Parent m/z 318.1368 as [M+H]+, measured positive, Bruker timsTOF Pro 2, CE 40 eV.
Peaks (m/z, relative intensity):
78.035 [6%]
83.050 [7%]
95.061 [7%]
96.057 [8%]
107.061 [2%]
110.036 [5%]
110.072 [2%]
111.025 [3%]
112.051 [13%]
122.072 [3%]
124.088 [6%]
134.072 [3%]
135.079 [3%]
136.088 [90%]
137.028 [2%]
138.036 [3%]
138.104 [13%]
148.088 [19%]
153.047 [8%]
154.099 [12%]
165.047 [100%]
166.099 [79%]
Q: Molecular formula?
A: C15H16FN5O2
Q: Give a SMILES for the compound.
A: Cc1nnc(C2OCCC2CNc2nc3cccc(F)c3o2)[nH]1
